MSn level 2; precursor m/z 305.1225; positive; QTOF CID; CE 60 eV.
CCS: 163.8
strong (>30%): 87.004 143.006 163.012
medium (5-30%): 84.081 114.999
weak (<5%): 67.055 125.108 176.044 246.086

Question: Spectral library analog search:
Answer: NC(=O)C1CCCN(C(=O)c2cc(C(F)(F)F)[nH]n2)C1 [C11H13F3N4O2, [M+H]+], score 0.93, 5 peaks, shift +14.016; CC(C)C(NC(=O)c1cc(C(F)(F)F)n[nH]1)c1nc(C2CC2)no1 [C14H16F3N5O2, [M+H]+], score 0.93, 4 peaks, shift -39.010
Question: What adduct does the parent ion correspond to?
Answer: [M+H]+
Question: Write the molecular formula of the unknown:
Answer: C12H15F3N4O2
Question: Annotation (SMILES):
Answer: CC(=O)NCC1CCCN1C(=O)c1cc(C(F)(F)F)n[nH]1
